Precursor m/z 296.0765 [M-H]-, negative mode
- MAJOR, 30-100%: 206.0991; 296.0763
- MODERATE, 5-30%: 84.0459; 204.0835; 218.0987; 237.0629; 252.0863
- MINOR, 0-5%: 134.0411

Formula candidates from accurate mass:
C14H16FNO3S (+1.0 ppm), C7H16FN7OS2 (-1.4 ppm), C9H11N7O5 (+5.4 ppm), C6H15ClF3N5O3 (+7.5 ppm), C11H18Cl2FN3O (+9.0 ppm); 39 CHNOPSFCl formulas within 10 ppm
Assigned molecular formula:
C14H16FNO3S
Exercise: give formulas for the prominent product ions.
237.0629 C12H12FNOS-, 206.0991 C12H13FNO-, 204.0835 C12H11FNO-
Output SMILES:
CSCc1cc(F)ccc1CNC(=O)C1(C(=O)O)CC1
Instrument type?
Bruker timsTOF Pro 2
Which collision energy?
20 eV
Collision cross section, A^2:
169.4
